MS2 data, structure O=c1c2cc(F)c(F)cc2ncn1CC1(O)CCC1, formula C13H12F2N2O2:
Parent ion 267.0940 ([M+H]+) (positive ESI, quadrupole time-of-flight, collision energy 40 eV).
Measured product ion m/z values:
SMALL [below 5%]: [165.027 [C8H3F2N2+]]
MEDIUM [5-30%]: [128.031,140.032,156.027,166.012 [C8H2F2NO+]]
LARGE [above 30% of base peak]: [183.037 [C8H5F2N2O+]]
